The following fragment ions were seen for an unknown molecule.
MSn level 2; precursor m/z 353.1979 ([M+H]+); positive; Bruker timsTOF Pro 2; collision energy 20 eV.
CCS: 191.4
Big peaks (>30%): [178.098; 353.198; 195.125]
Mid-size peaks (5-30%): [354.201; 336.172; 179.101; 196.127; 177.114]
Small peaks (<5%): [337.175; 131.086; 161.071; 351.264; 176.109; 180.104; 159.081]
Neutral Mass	352.1899
Precursor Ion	C20H25N4O2+
Fragments	336.172 C20H22N3O2+, 195.125 C9H15N4O+, 178.098 C9H12N3O+, 177.114 C9H13N4+, 131.086 C10H11+
Neutral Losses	H3N (ammonia) to 336.172
Formula	C20H24N4O2
Rdbe	11
Groups	amide, benzene ring, piperidine, pyrazole
Smiles	Cc1ccc(C=CCC(=O)N2CCCCC2c2[nH]ncc2C(N)=O)cc1
